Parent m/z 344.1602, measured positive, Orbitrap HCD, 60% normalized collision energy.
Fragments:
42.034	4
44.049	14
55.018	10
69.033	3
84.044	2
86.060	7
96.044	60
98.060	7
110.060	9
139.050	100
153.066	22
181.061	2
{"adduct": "[M+H]+", "formula": "C18H21N3O4", "smiles": "Cc1[nH]c(=O)[nH]c(=O)c1CCC(=O)N1CCOCC1c1ccccc1", "name": "6-methyl-5-[3-oxo-3-(3-phenylmorpholin-4-yl)propyl]-1,2,3,4-tetrahydropyrimidine-2,4-dione"}
